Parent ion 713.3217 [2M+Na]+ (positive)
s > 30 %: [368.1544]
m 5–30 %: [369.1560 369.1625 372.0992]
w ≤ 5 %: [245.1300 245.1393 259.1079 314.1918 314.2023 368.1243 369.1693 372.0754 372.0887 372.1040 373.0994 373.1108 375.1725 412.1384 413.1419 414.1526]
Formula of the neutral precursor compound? C19H21F2N3O. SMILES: O=C(CC1C=CCC1)NC(Cc1nccn1C(F)F)c1ccccc1. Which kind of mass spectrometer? Bruker timsTOF Pro 2. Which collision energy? 40 eV. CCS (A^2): 265.0.
